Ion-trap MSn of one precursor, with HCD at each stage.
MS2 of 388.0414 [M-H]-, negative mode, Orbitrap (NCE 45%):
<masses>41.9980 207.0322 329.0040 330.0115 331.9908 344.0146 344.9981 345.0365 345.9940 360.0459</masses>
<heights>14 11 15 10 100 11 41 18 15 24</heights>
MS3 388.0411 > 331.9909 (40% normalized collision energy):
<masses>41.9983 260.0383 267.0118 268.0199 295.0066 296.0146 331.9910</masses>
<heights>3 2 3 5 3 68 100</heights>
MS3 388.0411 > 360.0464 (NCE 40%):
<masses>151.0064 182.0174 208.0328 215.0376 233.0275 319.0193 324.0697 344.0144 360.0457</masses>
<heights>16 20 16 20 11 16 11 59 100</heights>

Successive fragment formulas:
C19H13Cl2FN3O- -(CO)-> C18H13Cl2FN3-
FORMULA	C19H14Cl2FN3O
CLASS	Alkaloids and derivatives / Harmala alkaloids
SMILES	CC1Cc2c([nH]c3cc(Cl)c(F)cc23)C2(N1)C(=O)Nc1ccc(Cl)cc12
NAME	Cipargamin
